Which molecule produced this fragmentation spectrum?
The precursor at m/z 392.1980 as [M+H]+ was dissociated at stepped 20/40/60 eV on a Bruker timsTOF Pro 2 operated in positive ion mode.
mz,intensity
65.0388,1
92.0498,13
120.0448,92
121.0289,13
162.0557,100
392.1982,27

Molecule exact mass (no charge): 391.1896
Precursor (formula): C23H26N3O3+
Q: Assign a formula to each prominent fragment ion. 162.0557 C9H8NO2+; 120.0448 C7H6NO+; 92.0498 C6H6N+
Annotation, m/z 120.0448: C7H6NO+
What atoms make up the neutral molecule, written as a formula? C23H25N3O3
Identify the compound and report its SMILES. CC(=O)Nc1ccc(C(=O)N2CCC(c3c[nH]c4ccc(OC)cc34)CC2)cc1
Chemical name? N-{4-[4-(5-methoxy-1H-indol-3-yl)piperidine-1-carbonyl]phenyl}acetamide
